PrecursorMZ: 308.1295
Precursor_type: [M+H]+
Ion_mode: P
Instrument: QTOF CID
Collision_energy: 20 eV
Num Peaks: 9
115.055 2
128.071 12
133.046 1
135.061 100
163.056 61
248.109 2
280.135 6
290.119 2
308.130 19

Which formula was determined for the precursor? C16H19FNO4+. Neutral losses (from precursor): CO (carbon monoxide) to 280.135. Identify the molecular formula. C16H18FNO4. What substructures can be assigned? carboxylic acid; amide; benzene ring; morpholine; aryl fluoride. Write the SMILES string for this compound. O=C(N1CCOC(CC(=O)O)C1)C1(c2cccc(F)c2)CC1.
